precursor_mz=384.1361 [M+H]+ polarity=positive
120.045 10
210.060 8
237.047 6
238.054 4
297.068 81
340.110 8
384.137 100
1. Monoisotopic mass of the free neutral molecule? 383.1281
2. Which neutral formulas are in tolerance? C20H18FN3O4 (+1.8 ppm), C16H23ClN5O2P (+2.7 ppm), C17H22ClF4NO2 (+3.4 ppm), C8H18F5N9OS (+3.4 ppm), C13H21N9OS2 (-5.8 ppm); 120 CHNOPSFCl formulas within 10 ppm
3. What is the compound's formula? C20H18FN3O4
4. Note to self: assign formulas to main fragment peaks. 340.110 C18H15FN3O3+, 297.068 C16H10FN2O3+, 210.060 C13H7FN2+
5. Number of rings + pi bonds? 13
6. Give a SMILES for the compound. COC(=O)c1ccc2c(=O)n(-c3cccc(F)c3)c(N3CCOCC3)nc2c1
7. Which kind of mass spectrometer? Bruker timsTOF Pro 2
8. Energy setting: 20/40/60 eV combined
9. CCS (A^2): 190.5
